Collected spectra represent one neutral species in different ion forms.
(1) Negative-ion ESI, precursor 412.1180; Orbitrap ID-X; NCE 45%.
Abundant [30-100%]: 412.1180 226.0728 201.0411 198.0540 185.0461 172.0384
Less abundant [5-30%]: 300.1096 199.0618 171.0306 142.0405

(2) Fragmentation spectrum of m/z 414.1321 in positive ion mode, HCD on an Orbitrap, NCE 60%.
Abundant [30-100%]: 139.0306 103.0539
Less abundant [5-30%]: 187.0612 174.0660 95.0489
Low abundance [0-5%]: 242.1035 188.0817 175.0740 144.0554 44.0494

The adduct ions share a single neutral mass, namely 413.1253 from 412.1180 as [M-H]-, 413.1248 from 414.1321 as [M+H]+.
1. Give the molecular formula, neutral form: C20H20ClN5O3
2. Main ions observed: from the [M+H]+ precursor, 188.0817 C10H10N3O+, 187.0612 C9H7N4O+, 174.0660 C9H8N3O+, 139.0306 C8H8Cl+, 103.0539 C8H7+
3. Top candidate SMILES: CC(c1ccccc1Cl)N1CCN(c2cc3nc[nH]c(=O)c3cc2[N+](=O)[O-])CC1
